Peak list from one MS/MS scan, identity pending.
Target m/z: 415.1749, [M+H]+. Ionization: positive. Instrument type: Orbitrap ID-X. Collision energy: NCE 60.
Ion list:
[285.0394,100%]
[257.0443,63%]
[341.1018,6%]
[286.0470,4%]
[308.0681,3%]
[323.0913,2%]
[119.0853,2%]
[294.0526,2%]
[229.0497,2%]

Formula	C23H26O7
Smiles	CC(C)=CCc1c(O)cc2oc3cc(O)c(O)c(CCC(C)(C)O)c3c(=O)c2c1O
Name	Garcinone C
